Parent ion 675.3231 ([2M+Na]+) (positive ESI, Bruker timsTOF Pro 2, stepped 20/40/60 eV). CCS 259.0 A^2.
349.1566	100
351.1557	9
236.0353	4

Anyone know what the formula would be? C16H26N2O3S
Peak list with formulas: 236.0353 C9H11NNaO3S+
Functional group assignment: alcohol; sulfonamide; benzene ring; piperidine
Structure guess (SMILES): c1(CC(O)CNS(=O)(=O)N2CC(C)CC(C)C2)ccccc1
So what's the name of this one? 1-{[(3,5-dimethylpiperidin-1-yl)sulfonyl]amino}-3-phenylpropan-2-ol
